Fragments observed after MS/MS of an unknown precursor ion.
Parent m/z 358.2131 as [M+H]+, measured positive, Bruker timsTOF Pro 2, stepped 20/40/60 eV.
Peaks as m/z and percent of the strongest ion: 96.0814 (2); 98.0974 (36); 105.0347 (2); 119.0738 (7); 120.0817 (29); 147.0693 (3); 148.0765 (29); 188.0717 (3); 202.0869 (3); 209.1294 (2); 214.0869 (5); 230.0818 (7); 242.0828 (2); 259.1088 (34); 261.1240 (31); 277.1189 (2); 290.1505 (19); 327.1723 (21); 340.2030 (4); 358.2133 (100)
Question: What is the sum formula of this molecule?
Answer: C20H27N3O3
Question: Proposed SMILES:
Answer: CNC(=O)c1ccc(CN(C)C(=O)C2CC(=O)N(C3CCCC3)C2)cc1
